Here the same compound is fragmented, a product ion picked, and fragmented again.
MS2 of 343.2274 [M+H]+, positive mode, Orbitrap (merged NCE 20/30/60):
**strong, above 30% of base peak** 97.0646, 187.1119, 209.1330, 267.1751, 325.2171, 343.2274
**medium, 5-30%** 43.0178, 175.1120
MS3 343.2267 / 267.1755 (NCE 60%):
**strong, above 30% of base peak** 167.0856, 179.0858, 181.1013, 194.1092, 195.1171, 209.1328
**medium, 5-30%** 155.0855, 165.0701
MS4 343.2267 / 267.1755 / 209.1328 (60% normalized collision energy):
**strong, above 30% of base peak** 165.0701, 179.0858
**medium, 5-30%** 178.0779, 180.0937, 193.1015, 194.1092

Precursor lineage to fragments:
C22H31O3+, minus C3H8O2 gives C19H23O+, minus C3H6O gives C16H17+
- What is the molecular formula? C22H30O3
- Name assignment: megestrol
- SMILES: CC(=O)C1(O)CCC2C3C=C(C)C4=CC(=O)CCC4(C)C3CCC21C
